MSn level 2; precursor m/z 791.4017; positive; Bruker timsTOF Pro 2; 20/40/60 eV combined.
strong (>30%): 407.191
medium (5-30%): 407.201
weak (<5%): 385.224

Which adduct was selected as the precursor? [2M+Na]+. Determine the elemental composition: C22H28N2O4.
